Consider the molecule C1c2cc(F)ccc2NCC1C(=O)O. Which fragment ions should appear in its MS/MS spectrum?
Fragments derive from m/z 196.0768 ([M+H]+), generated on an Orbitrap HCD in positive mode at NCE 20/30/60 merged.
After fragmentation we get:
strong (>30%): 178.0663 150.0714 135.0479
medium (5-30%): 196.0767 148.0558 130.0651 103.0540
weak (<5%): 149.0632 133.0448 123.0604 116.0051 109.0446 86.0033
